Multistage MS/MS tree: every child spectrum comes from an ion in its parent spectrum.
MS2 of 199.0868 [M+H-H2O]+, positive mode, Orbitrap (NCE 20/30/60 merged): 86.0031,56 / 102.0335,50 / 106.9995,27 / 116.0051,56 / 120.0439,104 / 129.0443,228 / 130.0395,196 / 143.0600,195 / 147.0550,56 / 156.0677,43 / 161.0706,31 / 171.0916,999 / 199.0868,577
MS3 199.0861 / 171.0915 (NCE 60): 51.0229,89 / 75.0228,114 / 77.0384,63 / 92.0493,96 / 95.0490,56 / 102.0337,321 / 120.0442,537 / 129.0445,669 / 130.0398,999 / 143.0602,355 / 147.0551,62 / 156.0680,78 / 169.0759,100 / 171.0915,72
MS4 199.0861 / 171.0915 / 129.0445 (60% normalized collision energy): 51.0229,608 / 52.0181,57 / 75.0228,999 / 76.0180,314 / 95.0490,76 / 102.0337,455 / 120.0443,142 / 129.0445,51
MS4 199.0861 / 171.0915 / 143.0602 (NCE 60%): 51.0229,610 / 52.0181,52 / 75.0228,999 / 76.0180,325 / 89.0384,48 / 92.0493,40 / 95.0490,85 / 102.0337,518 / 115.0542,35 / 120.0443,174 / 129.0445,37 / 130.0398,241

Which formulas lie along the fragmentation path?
C12H11N2O+, minus CO gives C11H11N2+, minus C3H6 gives C8H5N2+
C12H11N2O+, minus CO gives C11H11N2+, minus C2H4 gives C9H7N2+
Suggest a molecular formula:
C12H12N2O2
Structure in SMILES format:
CC(Cc1cnc2ccccc2n1)C(=O)O
Molecule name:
2-methyl-3-(quinoxalin-2-yl)propanoic acid
